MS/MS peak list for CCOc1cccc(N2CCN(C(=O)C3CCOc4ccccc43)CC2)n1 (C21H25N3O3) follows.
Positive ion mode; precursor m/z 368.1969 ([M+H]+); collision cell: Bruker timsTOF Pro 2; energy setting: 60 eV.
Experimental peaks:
idx	Product m/z	Int.	annotation
1	137.072	29	C7H9N2O+
2	133.065	42	C9H9O+
3	115.055	3	C9H7+
4	105.070	100	C8H9+
5	103.055	14	C8H7+
6	94.029	3	C5H4NO+
7	79.055	14	C6H7+
8	77.040	13	C6H5+
Ion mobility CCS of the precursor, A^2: 184.8
